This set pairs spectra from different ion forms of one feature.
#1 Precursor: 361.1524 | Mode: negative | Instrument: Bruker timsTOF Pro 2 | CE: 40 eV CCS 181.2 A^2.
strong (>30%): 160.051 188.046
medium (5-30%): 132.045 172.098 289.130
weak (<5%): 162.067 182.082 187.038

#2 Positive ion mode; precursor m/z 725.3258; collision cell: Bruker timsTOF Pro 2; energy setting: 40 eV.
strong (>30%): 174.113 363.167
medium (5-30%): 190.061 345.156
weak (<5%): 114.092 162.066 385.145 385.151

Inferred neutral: 362.1597 from 361.1524 as [M-H]-; 362.1593 from 725.3258 as [2M+H]+
{"formula": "C17H22N4O5", "fragments": "from the [M-H]- precursor, 289.130 C14H17N4O3-; 188.046 C9H6N3O2-; 172.098 C8H14NO3-; 160.051 C8H6N3O-; 132.045 C8H6NO-", "smiles": "Cc1[nH]c2ccnn2c(=O)c1CC(=O)N(CCC(=O)O)CC1CCCO1"}
